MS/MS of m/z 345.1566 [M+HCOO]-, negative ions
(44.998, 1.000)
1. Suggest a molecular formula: C16H20N4O2
2. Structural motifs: urea, benzene ring
3. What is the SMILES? Cc1noc(CCNC(=O)NC2CCCc3ccccc32)n1
4. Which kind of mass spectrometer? Orbitrap ID-X
5. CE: NCE 20
